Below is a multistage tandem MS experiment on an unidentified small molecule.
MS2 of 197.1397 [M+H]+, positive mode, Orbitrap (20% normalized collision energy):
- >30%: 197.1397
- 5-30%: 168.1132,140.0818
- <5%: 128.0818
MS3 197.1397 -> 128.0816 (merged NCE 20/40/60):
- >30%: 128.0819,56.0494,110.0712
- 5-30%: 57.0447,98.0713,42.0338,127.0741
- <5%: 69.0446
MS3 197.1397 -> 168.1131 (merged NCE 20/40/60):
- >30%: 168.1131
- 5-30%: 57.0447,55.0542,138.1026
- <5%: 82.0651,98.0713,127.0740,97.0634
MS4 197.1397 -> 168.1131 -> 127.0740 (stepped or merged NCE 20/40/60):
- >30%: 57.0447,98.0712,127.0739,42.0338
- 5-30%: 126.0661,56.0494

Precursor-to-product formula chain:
C9H17N4O+ -(C4H7N)-> C5H10N3O+
C9H17N4O+ -(CH3N)-> C8H14N3O+ -(C3H5)-> C5H9N3O+
1. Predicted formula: C9H16N4O
2. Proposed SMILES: Cn1c(CO)nnc1C1CCCNC1
